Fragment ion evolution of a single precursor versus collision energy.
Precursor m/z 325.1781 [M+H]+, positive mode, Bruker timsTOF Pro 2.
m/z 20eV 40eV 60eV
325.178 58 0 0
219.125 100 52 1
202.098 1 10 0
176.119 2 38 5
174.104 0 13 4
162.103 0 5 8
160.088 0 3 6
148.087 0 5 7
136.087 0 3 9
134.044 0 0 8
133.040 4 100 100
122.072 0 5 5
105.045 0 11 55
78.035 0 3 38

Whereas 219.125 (C11H15N4O+) is the most intense fragment under gentle conditions, 133.040 (C7H5N2O+) prevails under harsh ones.
FRAGMENTS: 219.125 C11H15N4O+, 176.119 C10H14N3+, 174.104 C10H12N3+, 133.040 C7H5N2O+, 105.045 C6H5N2+, 78.035 C5H4N+
FORMULA: C17H20N6O
SMILES: n1[nH]c(C2CC2)nc1C1CCCN(C(=O)c2cc(C#N)cn2C)C1
